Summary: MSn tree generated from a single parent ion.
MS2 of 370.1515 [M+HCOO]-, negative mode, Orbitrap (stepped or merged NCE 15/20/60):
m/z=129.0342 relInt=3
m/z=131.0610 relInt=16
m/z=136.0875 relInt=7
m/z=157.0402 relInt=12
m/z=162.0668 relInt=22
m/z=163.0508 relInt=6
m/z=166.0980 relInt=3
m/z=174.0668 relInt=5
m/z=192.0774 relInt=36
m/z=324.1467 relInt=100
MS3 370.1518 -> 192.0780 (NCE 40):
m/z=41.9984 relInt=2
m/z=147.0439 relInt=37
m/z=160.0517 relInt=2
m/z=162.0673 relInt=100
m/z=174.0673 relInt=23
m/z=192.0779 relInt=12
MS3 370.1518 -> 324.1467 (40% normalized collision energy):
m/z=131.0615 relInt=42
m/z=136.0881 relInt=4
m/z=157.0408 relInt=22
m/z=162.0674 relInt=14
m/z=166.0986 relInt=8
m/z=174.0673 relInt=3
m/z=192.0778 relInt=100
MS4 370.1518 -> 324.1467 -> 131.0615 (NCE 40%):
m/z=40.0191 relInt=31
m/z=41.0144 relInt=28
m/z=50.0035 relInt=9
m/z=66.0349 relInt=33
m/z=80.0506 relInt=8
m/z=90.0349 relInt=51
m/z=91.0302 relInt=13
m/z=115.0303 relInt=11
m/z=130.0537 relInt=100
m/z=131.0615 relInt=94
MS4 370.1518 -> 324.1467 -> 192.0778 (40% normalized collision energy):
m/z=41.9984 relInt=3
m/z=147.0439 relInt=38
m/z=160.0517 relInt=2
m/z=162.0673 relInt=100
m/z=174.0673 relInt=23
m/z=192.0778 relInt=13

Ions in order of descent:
C18H20N5O4- -(C9H10N2O2)-> C9H10N3O2-
C18H20N5O4- -(CH2O2)-> C17H18N5O2- -(C9H11N3O2)-> C8H7N2-
C18H20N5O4- -(CH2O2)-> C17H18N5O2- -(C8H8N2)-> C9H10N3O2-
formula	C17H19N5O2
smiles	O=C(Cc1ccc2cn[nH]c2c1)Nc1cc(C2CCOCC2)[nH]n1
